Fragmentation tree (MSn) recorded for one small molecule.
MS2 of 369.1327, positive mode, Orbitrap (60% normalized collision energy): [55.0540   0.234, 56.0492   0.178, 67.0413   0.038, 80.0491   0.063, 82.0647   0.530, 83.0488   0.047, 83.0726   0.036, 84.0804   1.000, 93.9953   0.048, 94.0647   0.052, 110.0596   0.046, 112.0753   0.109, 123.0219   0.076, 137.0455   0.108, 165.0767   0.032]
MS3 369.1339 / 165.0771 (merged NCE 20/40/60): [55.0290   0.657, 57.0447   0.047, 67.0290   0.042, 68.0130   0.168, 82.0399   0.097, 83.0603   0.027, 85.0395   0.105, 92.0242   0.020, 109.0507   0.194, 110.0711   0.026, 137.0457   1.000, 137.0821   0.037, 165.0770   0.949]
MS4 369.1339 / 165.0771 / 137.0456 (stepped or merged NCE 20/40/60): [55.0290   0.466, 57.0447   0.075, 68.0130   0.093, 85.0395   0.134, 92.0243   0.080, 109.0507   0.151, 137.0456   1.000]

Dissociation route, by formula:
C14H21N6O4S+, minus C7H12N2O3S gives C7H9N4O+, minus C2H4 gives C5H5N4O+
Question: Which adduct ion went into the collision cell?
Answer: [M+H]+
Question: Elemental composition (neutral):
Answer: C14H20N6O4S
Question: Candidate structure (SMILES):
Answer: CCOc1cnc(-c2noc(C3CCN(S(=O)(=O)NC)CC3)n2)cn1
